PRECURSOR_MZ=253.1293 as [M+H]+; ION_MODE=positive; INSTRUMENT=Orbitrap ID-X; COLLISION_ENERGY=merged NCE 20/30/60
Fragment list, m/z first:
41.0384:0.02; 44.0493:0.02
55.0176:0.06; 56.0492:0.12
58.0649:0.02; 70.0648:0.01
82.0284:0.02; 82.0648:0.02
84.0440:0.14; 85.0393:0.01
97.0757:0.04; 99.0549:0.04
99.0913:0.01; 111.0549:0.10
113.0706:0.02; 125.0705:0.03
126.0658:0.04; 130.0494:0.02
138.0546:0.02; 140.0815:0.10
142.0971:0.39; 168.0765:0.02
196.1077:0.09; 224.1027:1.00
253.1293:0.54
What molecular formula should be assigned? C11H16N4O3
Proposed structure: O=C(C1CNC(=O)C1)N1CCN2C(=O)NCC2C1
